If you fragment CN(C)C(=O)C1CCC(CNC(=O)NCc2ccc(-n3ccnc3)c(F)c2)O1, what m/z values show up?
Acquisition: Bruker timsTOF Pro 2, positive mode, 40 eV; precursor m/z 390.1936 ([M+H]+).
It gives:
```text
192.0937   1.00 <C10H11FN3+>
156.1023   0.87 <C8H14NO2+>
199.1083   0.79 <C9H15N2O3+>
218.0727   0.78 <C11H9FN3O+>
126.0552   0.67 <C6H8NO2+>
98.0601   0.43 <C5H8NO+>
175.0669   0.40 <C10H8FN2+>
83.0493   0.19 <C5H7O+>
173.1286   0.13 <C8H17N2O2+>
72.0445   0.11 <C3H6NO+>
82.0647   0.09 <C5H8N+>
82.0286   0.09 <C4H4NO+>
```
CCS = 188.9
